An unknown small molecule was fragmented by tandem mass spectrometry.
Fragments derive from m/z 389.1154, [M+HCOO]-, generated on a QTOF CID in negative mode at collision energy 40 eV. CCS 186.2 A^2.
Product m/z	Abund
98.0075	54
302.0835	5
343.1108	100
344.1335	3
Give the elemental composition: C16H19F3N2OS. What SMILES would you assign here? Cc1nscc1C(=O)NC12CC3CC(C1)CC(C(F)(F)F)(C3)C2.
